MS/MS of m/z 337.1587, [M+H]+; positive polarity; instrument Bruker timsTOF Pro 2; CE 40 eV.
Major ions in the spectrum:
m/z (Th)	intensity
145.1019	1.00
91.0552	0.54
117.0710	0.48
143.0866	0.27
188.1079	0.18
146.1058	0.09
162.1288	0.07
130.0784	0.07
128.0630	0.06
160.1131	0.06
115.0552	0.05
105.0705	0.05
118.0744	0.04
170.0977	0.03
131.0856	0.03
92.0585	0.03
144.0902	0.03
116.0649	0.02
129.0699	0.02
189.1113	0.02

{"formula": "C17H24N2O3S", "smiles": "O=C(NCC1CCS(=O)(=O)C1)N1CCC(Cc2ccccc2)C1"}
